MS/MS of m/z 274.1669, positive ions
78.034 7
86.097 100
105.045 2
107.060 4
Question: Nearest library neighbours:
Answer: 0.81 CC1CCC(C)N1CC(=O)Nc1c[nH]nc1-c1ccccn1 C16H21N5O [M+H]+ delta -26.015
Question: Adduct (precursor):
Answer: [M+H]+
Question: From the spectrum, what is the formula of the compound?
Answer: C14H19N5O
Question: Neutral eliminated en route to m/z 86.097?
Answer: C9H8N4O
Question: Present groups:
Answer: amide, tertiary amine, pyridine, pyrazole
Question: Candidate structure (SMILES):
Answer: n1ccccc1-n1cc(NC(=O)CN(CC)CC)cn1
Question: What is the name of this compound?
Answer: 2-(diethylamino)-N-[1-(pyridin-2-yl)-1H-pyrazol-4-yl]acetamide
Question: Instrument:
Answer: Bruker timsTOF Pro 2
Question: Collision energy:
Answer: 60 eV
Question: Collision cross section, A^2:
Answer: 168.3
